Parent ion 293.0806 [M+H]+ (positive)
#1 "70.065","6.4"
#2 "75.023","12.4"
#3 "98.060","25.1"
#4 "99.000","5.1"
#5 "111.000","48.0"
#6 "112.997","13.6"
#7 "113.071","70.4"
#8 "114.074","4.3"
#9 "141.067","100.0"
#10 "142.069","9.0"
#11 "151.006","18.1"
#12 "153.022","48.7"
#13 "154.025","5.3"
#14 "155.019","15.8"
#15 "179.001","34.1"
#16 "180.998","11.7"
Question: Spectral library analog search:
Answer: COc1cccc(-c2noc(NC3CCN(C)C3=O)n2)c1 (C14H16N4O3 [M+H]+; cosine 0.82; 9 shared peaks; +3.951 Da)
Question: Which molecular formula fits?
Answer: C13H13ClN4O2
Question: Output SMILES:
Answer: c1(NC2CCN(C)C2=O)nc(-c2ccc(Cl)cc2)no1
Question: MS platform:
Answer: Bruker timsTOF Pro 2
Question: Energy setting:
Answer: stepped 20/40/60 eV
Question: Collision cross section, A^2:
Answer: 165.7
